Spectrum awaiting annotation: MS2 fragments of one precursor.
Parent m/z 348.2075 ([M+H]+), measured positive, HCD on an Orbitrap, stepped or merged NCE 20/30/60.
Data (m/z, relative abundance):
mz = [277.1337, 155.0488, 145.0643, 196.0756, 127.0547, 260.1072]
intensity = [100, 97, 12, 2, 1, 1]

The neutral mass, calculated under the [M+H]+ assumption, is 348.2075 - 1.0073 = 347.2002 Da.
Searched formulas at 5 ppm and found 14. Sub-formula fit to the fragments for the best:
C14H27ClFN7 +0.5 ppm, 94%
C9H24F3N9O2 -0.8 ppm, 52%
C22H25N3O +1.3 ppm, 100%
C12H23F2N9O +2.5 ppm, 99%
Coverage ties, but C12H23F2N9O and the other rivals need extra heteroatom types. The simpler C22H25N3O is right (+1.3 ppm; RDBE 12).
Explained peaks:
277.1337 C18H17N2O+, loss of pyrrolidine (C4H9N)
155.0488 C11H7O+, loss of C11H19N3
Which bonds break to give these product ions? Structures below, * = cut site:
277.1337 *C(CNC(=O)c1ccc2ccccc2c1)c1cccn1C
155.0488 *C(=O)c1ccc2ccccc2c1
All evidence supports C22H25N3O with the connectivity Cn1cccc1C(CNC(=O)c1ccc2ccccc2c1)N1CCCC1.
